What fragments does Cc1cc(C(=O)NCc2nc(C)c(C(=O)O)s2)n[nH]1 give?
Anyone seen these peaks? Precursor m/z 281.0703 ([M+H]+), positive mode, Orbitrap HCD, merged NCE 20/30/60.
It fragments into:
53.0385(11) 54.0338(5) 72.0027(5) 83.0126(3) 83.0603(4)(C4H7N2+) 85.0105(5) 86.0058(2)(C3H4NS+) 87.9976(4) 100.0215(8)(C4H6NS+) 109.0396(62)(C5H5N2O+) 110.0058(4)(C5H4NS+) 127.0501(74) 128.0164(5)(C5H6NOS+) 155.0273(14)(C6H7N2OS+) 156.0113(100)(C6H6NO2S+) 173.0381(9)(C6H9N2O2S+) 174.0221(7) 263.0598(17)(C11H11N4O2S+) 264.0438(18)(C11H10N3O3S+) 281.0705(57)(C11H13N4O3S+)
